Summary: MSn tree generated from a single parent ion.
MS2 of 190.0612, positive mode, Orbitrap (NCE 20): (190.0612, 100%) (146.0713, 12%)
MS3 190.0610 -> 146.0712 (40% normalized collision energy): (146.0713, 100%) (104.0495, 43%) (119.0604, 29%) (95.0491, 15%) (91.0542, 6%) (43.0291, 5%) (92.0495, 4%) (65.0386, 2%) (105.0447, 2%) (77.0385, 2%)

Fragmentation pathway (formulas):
C9H8N3O2+ -(CO2)-> C8H8N3+
- Adduct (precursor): [M+H]+
- Which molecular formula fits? C9H7N3O2
- Molecular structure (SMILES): O=C(O)c1ccc(-c2ncn[nH]2)cc1
